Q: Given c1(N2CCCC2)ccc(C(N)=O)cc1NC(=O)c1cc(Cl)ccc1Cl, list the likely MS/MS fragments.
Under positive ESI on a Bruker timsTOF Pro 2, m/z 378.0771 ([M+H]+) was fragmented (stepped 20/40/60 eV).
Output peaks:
MZ = 108.9841 144.9611 158.9768 161.1077 162.0672 172.9566 189.1026 200.0821 204.1135 360.0661 378.0773
height = 7 37 21 10 7 100 18 6 18 10 75
CCS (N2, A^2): 189.4
